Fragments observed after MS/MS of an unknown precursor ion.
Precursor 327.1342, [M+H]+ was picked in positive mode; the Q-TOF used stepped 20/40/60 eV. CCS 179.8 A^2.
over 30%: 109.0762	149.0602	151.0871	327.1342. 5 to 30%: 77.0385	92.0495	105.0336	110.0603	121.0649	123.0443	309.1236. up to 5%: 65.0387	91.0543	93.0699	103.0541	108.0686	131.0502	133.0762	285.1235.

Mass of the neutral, [M+H]+ basis: 327.1342 - 1.0073 = 326.1269 Da
At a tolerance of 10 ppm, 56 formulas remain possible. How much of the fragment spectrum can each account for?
C18H18N2O4 +0.8 ppm, 99%
C11H18N8O2S -1.3 ppm, 98%
C13H19ClN6O2 +3.4 ppm, 99%
C12H19N6O3P +4.0 ppm, 99%
C11H15FN8O3 +5.5 ppm, 98%
Equal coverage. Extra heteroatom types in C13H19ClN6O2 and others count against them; C18H18N2O4 stands (+0.8 ppm, RDBE 11).
Major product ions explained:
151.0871 C8H11N2O+, loss of C10H8O3
149.0602 C9H9O2+, loss of C9H10N2O2
123.0443 C7H7O2+, loss of C11H12N2O2
121.0649 C8H9O+, loss of C10H10N2O3
109.0762 C6H9N2+, loss of C12H10O4
92.0495 C6H6N+, loss of C12H13NO4
77.0385 C6H5+, loss of C12H14N2O4; phenyl
Parts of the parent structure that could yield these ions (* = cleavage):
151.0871 *Nc1cccc(NC(C)=O)c1
149.0602 *Cc1ccc2c(c1)OCCO2
109.0762 *Nc1cccc(N*)c1
77.0385 *c1cccc(*)c1
So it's CC(=O)Nc1cccc(NC(=O)Cc2ccc3c(c2)OCCO3)c1, which fits C18H18N2O4.
